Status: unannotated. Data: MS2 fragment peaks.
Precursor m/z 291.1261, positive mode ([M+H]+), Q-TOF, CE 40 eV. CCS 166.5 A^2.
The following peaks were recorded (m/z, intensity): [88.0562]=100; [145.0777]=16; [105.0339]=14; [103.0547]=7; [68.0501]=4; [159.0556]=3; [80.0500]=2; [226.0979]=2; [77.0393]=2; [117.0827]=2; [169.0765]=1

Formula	C14H15FN4O2
Name	(2S,4R)-4-fluoro-1-[(5-phenyl-1,3,4-oxadiazol-2-yl)methyl]pyrrolidine-2-carboxamide
Smiles	NC(=O)C1CC(F)CN1Cc1nnc(-c2ccccc2)o1
